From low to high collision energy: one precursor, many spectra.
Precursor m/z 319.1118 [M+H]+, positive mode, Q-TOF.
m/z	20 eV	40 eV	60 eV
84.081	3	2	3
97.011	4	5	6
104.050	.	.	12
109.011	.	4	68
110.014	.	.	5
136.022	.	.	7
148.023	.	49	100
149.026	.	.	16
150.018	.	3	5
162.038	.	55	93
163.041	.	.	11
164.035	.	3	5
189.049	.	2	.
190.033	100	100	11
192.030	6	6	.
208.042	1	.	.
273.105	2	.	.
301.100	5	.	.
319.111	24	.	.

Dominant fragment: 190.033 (C10H8NOS+) at low energy, 148.023 (C8H6NS+) at high energy.
Formula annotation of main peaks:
190.033 C10H8NOS+; 162.038 C9H8NS+; 148.023 C8H6NS+; 104.050 C7H6N+
From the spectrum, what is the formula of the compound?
C16H18N2O3S
Annotation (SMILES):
O=C(CCc1nc2ccccc2s1)NC1(C(=O)O)CCCC1
